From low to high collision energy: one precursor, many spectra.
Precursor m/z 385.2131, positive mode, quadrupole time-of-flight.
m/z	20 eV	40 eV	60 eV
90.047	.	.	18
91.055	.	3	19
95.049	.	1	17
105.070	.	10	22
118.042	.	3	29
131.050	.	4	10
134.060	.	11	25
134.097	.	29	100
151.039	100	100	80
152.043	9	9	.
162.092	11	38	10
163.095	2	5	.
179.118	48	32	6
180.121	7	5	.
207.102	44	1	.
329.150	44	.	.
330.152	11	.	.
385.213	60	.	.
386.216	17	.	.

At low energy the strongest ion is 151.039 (C8H7O3+), but at high energy 134.097 (C9H12N+) outgrows it.
{"adduct": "[M+H]+", "fragments": "329.150 C18H21N2O4+, 207.102 C12H15O3+, 179.118 C10H15N2O+, 162.092 C10H12NO+, 151.039 C8H7O3+, 134.097 C9H12N+, 134.060 C8H8NO+, 118.042 C8H6O+", "formula": "C22H28N2O4", "smiles": "COc1ccc(C(=O)NCc2ccc(C(=O)N(C)C)cc2)c(OCC(C)C)c1"}
